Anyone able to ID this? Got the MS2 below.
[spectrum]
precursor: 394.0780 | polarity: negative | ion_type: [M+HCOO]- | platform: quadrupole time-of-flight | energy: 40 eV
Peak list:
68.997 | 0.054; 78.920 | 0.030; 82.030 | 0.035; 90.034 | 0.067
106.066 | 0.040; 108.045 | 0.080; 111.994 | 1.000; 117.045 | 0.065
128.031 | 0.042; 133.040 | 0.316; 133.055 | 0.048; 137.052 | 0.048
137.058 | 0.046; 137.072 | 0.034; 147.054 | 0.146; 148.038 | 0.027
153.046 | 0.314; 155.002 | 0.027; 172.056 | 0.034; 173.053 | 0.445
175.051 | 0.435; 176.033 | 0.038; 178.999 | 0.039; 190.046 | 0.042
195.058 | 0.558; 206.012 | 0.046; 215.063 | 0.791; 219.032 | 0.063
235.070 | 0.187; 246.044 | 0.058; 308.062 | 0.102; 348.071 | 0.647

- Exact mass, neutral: 349.0805
- PRECURSOR_FORMULA: C15H16ClF3N3O4-
- Give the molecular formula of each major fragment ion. 348.071 C14H14ClF3N3O2-, 195.058 C9H8FN2O2-, 111.994 C5H3ClN-
- What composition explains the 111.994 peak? C5H3ClN-
- Proposed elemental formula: C14H15ClF3N3O2
- Structure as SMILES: CC(=O)NC1CCC(C(F)(F)F)N(C(=O)c2ccncc2Cl)C1
- Known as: N-[1-(3-chloropyridine-4-carbonyl)-6-(trifluoromethyl)piperidin-3-yl]acetamide
